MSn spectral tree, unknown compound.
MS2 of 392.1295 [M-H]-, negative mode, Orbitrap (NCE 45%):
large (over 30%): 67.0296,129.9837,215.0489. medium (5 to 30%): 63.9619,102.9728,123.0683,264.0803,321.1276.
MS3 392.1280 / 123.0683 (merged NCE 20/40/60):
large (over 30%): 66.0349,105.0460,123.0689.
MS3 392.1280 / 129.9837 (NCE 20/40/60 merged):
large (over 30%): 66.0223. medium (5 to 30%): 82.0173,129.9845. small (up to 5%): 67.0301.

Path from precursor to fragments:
C18H22N3O5S-, minus C11H13N2O4S gives C7H9NO-
C18H22N3O5S-, minus C15H20NO3 gives C3H2N2O2S-
{"formula": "C18H23N3O5S", "smiles": "CN(c1cccc(CCC(=O)O)c1)S(=O)(=O)c1cnn(C2CCOCC2)c1"}
